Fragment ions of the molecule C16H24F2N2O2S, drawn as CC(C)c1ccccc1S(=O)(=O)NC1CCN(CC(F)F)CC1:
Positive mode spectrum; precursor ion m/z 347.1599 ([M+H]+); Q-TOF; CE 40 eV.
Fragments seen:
mz: 92.0310,94.0469,120.0623,148.0938
Relative: 0.07,0.07,0.19,1.00
